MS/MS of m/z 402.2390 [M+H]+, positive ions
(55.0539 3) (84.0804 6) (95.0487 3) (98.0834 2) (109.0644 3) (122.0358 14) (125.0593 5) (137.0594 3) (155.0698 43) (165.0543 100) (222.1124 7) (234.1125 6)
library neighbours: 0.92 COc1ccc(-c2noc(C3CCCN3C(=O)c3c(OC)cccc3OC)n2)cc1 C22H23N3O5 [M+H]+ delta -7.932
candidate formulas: C22H31N3O4 (+0.7 ppm), C14H35N5O6S (+2.3 ppm), C18H35F3NO3P (+2.6 ppm), C20H36NO5P (-3.5 ppm), C21H36ClNO4 (-3.9 ppm); 28 CHNOPSFCl formulas within 5 ppm
formula: C22H31N3O4
rdbe: 9
smiles: COc1cc(OC)cc(C(=O)N2CCCN(C3CCN(CC4CC4)C3=O)CC2)c1
name: 1-(CYCLOPROPYLMETHYL)-3-[4-(3,5-DIMETHOXYBENZOYL)-1,4-DIAZEPAN-1-YL]PYRROLIDIN-2-ONE
instrument: Orbitrap ID-X
collision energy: 60% (normalized)
